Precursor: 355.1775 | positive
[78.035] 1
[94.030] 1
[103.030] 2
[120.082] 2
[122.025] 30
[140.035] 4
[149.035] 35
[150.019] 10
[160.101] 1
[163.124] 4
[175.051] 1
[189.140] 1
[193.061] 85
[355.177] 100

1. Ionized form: [M+H]+
2. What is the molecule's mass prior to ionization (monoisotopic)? 354.1692
3. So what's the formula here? C19H22N4O3
4. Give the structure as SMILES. O=C(O)c1ccc(C(=O)NCCN2CCN(c3ccccc3)CC2)nc1
5. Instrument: Bruker timsTOF Pro 2
6. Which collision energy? stepped 20/40/60 eV
7. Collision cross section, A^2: 192.1
